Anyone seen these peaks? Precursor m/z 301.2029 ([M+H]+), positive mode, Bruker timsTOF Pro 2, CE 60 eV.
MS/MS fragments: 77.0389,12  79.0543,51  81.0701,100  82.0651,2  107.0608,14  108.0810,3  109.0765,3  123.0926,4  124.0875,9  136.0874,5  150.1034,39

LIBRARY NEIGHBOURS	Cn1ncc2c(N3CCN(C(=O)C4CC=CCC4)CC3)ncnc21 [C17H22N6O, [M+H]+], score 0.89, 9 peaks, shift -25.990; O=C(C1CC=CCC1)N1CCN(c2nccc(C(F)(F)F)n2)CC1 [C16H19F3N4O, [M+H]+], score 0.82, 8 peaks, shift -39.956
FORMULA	C17H24N4O
FRAGMENTS	150.1034 C8H12N3+; 81.0701 C6H9+; 79.0543 C6H7+
GROUPS	amide; piperazine; pyrimidine
SMILES	Cc1cc(C)nc(N2CCN(C(=O)C3(C)C=CCC3)CC2)n1
